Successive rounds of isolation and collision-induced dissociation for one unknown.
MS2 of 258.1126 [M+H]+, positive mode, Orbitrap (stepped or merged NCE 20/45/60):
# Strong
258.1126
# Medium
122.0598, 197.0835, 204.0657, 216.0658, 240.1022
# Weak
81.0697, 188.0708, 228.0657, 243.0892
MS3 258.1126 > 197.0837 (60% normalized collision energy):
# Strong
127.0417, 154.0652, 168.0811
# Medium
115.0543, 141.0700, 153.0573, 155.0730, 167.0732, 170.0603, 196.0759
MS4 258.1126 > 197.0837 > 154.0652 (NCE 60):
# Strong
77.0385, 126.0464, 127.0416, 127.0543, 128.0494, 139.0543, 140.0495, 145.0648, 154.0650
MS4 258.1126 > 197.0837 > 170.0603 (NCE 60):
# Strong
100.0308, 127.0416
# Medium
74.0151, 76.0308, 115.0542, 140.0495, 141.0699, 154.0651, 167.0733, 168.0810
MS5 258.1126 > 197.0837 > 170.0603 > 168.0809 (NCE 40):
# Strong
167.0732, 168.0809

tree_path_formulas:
C15H16NO3+ -(C2H5O2)-> C13H11NO+ -(C2H3O)-> C11H8N+
C15H16NO3+ -(C2H5O2)-> C13H11NO+ -(C2H3)-> C11H8NO+
What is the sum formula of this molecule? C15H15NO3. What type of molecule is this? Organoheterocyclic compounds > Quinolines and derivatives > Quinolones and derivatives. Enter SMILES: COc1ccc2[nH]c(=O)c3c(c2c1)OC(C)(C)C=C3. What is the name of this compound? Haplamine.
